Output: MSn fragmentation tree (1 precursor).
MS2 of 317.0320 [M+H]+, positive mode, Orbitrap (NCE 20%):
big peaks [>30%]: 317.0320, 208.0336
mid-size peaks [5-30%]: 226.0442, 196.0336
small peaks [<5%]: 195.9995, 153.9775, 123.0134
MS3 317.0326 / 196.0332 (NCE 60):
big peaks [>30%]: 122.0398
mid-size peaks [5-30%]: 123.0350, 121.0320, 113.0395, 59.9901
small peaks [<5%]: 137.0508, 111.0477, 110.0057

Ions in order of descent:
C14H10FN4S2+, minus C6H3NS gives C8H7FN3S+
Write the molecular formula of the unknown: C14H9FN4S2
What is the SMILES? Fc1ccc(-c2nnc3n2N=C(c2cccs2)CS3)cc1
